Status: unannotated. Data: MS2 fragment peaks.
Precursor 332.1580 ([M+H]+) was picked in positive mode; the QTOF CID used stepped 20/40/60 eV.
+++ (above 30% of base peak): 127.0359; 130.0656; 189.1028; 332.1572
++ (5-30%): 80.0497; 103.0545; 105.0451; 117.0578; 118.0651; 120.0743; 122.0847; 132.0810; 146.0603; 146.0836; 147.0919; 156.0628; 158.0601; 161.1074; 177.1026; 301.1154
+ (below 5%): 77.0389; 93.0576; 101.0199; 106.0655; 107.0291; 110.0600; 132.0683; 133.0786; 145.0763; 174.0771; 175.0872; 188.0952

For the [M+H]+ case the neutral comes to 332.1580 - 1.0073 = 331.1507 Da.
Only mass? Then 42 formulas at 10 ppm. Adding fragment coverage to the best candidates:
C15H20F3N3O2 -0.1 ppm, 95%
C13H17N9O2 +0.6 ppm, 95%
C10H18FN9O3 -2.8 ppm, 92%
C18H19F2N3O +3.3 ppm, 98%
C15H23F2N3OS -6.8 ppm, 95%
Under C18H19F2N3O, m/z 107.0291 reads as C7H4F+; under C13H17N9O2 it has no valid formula.
The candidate C18H19F2N3O wins on explained fragment intensity; error +3.3 ppm, RDBE 10.
Assign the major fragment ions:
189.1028 C11H13N2O+, loss of C7H7F2N
161.1074 C10H13N2+, loss of C8H7F2NO
130.0656 C9H8N+, loss of C9H12F2N2O
127.0359 C7H5F2+, loss of C11H15N3O
80.0497 C5H6N+, loss of C13H14F2N2O
Rough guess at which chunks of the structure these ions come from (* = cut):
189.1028 *CC1CC(=O)N(C)C1c1ccncc1
127.0359 *Cc1cccc(F)c1F
80.0497 *c1ccncc1
The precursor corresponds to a C18H19F2N3O species with structure CN1C(=O)CC(CNCc2cccc(F)c2F)C1c1ccncc1.
